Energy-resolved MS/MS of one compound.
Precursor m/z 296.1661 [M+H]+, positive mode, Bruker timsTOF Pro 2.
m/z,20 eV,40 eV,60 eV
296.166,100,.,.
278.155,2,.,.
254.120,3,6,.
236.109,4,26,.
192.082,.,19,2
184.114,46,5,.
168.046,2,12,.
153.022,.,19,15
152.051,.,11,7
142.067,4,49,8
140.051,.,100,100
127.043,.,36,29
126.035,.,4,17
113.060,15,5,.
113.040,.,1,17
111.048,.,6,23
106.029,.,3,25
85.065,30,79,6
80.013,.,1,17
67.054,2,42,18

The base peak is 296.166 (C16H23FNO3+) when the collision energy is low and 140.051 (C7H7FNO+) when it is high.
State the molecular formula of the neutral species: C16H22FNO3. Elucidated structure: COc1ccc(N(C(=O)C2CCOCC2)C(C)C)cc1F.
